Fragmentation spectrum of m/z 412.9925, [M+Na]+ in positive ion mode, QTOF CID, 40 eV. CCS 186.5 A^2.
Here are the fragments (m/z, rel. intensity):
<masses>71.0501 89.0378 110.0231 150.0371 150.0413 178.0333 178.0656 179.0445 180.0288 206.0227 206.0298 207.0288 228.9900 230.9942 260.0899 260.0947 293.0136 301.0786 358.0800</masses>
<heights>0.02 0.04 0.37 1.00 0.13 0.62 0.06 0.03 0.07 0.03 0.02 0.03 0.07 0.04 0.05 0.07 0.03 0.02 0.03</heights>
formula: C17H15BrN2O2S
smiles: c1cccc2c1SCC(=O)N2CC(=O)Nc1ccc(C)cc1Br
